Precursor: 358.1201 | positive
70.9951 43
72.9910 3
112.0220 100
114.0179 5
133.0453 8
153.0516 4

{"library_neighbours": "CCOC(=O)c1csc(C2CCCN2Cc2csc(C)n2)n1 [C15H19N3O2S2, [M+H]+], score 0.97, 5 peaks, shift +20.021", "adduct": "[M+H]+", "formula": "C16H18F3N3OS", "smiles": "Cc1nc(CN(C)C(=O)NC(C)c2cccc(C(F)(F)F)c2)cs1", "instrument": "Bruker timsTOF Pro 2", "collision_energy": "60 eV", "ccs": "173.5"}
